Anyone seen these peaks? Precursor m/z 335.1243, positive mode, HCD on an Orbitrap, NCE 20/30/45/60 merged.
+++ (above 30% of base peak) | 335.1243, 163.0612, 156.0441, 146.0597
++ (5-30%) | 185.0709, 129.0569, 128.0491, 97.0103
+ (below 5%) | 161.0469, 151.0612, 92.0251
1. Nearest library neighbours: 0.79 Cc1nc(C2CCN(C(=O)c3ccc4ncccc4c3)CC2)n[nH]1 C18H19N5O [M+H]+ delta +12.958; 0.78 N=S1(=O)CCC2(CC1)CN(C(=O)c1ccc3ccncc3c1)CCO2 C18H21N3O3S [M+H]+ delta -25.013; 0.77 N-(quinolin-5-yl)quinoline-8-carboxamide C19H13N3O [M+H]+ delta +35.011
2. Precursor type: [M+H]+
3. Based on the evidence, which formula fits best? C17H14N6O2
4. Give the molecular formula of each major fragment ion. 185.0709 C11H9N2O+; 163.0612 C7H7N4O+; 156.0441 C10H6NO+; 129.0569 C9H7N+; 128.0491 C9H6N+
5. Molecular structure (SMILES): COc1ccc2nnc(CNC(=O)c3ccc4ncccc4c3)n2n1
